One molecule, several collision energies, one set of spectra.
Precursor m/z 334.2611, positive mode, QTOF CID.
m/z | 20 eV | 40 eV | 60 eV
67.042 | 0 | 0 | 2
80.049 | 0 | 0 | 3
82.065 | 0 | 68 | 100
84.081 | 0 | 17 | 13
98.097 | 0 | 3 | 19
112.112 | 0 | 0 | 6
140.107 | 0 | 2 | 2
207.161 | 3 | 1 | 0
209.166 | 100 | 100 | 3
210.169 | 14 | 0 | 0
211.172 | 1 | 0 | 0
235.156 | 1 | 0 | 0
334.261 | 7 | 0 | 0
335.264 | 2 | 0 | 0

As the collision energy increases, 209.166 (C12H21N2O+) gives way to 82.065 (C5H8N+) as the dominant ion.
How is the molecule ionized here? [M+H]+. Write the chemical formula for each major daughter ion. 209.166 C12H21N2O+; 98.097 C6H12N+; 84.081 C5H10N+; 82.065 C5H8N+. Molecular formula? C18H31N5O. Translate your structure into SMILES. C1CCC(C)N(C(=O)CN2CCCC2c2nncn2CC(C)C)C1.
